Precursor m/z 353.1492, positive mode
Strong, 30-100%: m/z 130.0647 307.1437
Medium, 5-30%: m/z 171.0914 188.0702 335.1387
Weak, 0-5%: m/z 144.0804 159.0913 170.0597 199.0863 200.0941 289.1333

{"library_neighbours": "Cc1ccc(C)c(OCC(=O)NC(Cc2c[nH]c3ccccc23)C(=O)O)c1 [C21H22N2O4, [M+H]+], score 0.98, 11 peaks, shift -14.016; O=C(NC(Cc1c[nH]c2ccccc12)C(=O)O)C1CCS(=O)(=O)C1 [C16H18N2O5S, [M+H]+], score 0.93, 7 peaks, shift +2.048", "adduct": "[M+H]+", "candidate_formulas": "C12H21F5N2O4 (-0.6 ppm), C20H20N2O4 (-1.1 ppm), C16H24F3O3P (+1.2 ppm), C13H17FN8O3 (+3.3 ppm), C19H23F2O2P (+4.4 ppm); 36 CHNOPSFCl formulas within 5 ppm", "formula": "C20H20N2O4", "fragments": "335.1387 C20H19N2O3+; 307.1437 C19H19N2O2+; 289.1333 C19H17N2O+; 200.0941 C12H12N2O+; 188.0702 C11H10NO2+; 171.0914 C11H11N2+; 159.0913 C10H11N2+; 130.0647 C9H8N+", "class": "Amino acids, peptides, and analogues", "smiles": "Cc1ccccc1OCC(=O)NC(Cc1c[nH]c2ccccc12)C(=O)O", "instrument": "Orbitrap ID-X", "collision_energy": "20% (normalized)"}
